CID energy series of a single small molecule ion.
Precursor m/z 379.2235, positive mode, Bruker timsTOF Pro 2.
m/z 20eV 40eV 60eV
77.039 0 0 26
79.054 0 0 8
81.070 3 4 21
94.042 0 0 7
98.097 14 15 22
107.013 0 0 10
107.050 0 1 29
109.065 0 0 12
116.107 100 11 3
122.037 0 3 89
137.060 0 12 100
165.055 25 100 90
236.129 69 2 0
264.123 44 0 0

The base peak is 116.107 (C6H14NO+) when the collision energy is low and 137.060 (C8H9O2+) when it is high.
Name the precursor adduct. [M+H]+
Main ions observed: 264.123 C14H18NO4+; 236.129 C13H18NO3+; 165.055 C9H9O3+; 137.060 C8H9O2+; 122.037 C7H6O2+; 116.107 C6H14NO+; 109.065 C7H9O+; 107.050 C7H7O+
Elemental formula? C20H30N2O5
Structure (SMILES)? COc1cc(OC)cc(C(=O)NC(C(=O)NC2CCCCC2O)C(C)C)c1
